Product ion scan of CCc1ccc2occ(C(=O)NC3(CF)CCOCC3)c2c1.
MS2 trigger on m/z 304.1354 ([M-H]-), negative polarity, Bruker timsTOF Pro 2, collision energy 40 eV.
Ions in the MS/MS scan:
+++, above 30% of base peak: 170.0604 [C11H8NO-] 224.1076 [C15H14NO-] 284.1284 [C17H18NO3-]. ++, 5-30%: 130.0404 [C9H6O-] 144.0821 [C10H10N-] 181.0897 [C13H11N-] 196.1127 [C14H14N-] 207.0677 [C14H9NO-] 224.1029.
